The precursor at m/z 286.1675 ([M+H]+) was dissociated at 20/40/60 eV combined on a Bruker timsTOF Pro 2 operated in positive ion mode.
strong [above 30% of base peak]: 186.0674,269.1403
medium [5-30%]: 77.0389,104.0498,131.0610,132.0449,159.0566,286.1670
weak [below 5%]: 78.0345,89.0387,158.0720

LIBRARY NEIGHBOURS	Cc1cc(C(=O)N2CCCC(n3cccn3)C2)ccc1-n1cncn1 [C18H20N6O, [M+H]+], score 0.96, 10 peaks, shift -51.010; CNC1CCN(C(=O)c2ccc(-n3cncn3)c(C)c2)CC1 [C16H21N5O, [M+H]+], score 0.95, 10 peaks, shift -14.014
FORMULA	C15H19N5O
DIAGNOSTIC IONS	77.0389 = phenyl
NAME	1-[3-methyl-4-(1H-1,2,4-triazol-1-yl)benzoyl]piperidin-3-amine
SMILES	n1cncn1-c1ccc(C(=O)N2CCCC(N)C2)cc1C
